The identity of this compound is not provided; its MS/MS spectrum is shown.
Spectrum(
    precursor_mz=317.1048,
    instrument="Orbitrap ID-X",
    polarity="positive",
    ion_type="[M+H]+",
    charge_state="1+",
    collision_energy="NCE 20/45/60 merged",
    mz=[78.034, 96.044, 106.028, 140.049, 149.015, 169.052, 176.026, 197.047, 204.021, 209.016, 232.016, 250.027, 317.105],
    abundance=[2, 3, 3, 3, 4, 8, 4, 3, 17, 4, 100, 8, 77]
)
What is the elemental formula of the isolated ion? C17H18ClN2O2+
Formula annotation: C17H17ClN2O2
What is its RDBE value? 10
Which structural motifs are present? imide, aniline nitrogen, benzene ring, aryl chloride
Give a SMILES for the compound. C1=CC2CC1C1C(=O)N(CNc3ccc(C)c(Cl)c3)C(=O)C21
